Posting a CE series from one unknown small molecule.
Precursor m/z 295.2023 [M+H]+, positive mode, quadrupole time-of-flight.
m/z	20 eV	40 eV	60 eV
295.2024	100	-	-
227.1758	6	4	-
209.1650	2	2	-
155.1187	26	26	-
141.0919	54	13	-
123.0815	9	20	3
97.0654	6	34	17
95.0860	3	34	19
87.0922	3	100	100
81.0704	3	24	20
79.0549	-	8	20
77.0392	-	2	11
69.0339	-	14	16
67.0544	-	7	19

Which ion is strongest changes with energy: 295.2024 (C16H27N2O3+) at the low end, 87.0922 (C4H11N2+) at the high end.
fragments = 155.1187 C8H15N2O+, 141.0919 C8H13O2+, 123.0815 C8H11O+, 97.0654 C6H9O+, 95.0860 C7H11+, 87.0922 C4H11N2+, 81.0704 C6H9+, 79.0549 C6H7+
formula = C16H26N2O3
name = 1-(4-cyclopropanecarbonylpiperazin-1-yl)-3-(oxan-2-yl)propan-1-one
smiles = O=C(CCC1CCCCO1)N1CCN(C(=O)C2CC2)CC1
